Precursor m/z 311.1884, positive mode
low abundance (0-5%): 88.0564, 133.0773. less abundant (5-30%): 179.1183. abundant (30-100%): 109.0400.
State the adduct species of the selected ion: [M+H]+
Monoisotopic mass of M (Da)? 310.1805
Possible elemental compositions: C12H24F2N4O3 (-1.7 ppm), C15H23FN4O2 (+2.0 ppm), C13H22F4N4 (+9.9 ppm); 22 CHNOPSFCl formulas within 10 ppm
What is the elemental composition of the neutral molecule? C15H23FN4O2
SMILES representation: CCC(CC)n1ncc(C(=O)N2CC(F)CC2C(N)=O)c1C
What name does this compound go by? (2S,4R)-4-fluoro-1-[5-methyl-1-(pentan-3-yl)-1H-pyrazole-4-carbonyl]pyrrolidine-2-carboxamide
MS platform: Bruker timsTOF Pro 2
CE: 40 eV
CCS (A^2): 174.0
